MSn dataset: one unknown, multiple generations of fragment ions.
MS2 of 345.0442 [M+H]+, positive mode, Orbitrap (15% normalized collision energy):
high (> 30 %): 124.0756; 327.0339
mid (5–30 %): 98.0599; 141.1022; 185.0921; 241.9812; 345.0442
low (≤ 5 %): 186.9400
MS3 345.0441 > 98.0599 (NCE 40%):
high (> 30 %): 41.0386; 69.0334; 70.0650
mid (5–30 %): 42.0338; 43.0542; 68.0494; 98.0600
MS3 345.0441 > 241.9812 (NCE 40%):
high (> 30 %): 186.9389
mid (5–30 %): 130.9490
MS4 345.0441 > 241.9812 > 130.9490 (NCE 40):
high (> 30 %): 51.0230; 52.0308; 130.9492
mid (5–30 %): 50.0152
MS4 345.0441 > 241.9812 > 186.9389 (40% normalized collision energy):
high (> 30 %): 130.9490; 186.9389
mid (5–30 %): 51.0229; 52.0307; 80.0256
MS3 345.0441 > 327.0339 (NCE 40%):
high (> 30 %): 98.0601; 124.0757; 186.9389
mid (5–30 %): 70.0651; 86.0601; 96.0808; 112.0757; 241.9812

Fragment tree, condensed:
C13H18BrN2O4+ -(C8H10BrNO3)-> C5H8NO+
C13H18BrN2O4+ -(C4H9NO2)-> C9H9BrNO2+ -(C5H5NO2)-> C4H4Br+
C13H18BrN2O4+ -(C4H9NO2)-> C9H9BrNO2+ -(C3H5N)-> C6H4BrO2+
C13H18BrN2O4+ -(H2O)-> C13H16BrN2O3+
{"formula": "C13H17BrN2O4", "smiles": "N(CC(O)CN1CCCC1=O)C(=O)c1cc(C)c(Br)o1"}
